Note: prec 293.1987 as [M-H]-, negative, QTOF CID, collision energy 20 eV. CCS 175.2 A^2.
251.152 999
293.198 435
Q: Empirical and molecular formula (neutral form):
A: C15H26N4O2
Q: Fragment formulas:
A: 251.152 C12H19N4O2-
Q: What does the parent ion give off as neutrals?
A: C3H6 (propene) to 251.152
Q: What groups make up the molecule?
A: amide
Q: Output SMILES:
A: CC(C)C1OCCCC1C(=O)NCc1nncn1C(C)C
